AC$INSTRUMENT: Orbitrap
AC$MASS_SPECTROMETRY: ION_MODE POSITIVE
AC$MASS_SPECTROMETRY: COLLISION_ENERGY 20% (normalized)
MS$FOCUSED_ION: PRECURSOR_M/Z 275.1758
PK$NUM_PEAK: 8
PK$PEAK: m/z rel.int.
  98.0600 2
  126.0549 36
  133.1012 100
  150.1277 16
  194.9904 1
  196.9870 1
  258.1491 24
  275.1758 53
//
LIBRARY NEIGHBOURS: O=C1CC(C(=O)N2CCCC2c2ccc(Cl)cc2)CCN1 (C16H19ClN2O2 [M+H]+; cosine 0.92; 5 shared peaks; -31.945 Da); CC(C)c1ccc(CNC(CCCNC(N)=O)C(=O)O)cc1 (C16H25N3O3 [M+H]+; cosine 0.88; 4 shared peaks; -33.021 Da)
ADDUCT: [M+H]+
NEUTRAL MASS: 274.1681
FORMULA: C16H22N2O2
FRAGMENTS: 258.1491 C16H20NO2+, 150.1277 C10H16N+, 133.1012 C10H13+, 126.0549 C6H8NO2+
SMILES: Cc1cccc(C)c1CCNC(=O)C1CCNC(=O)C1
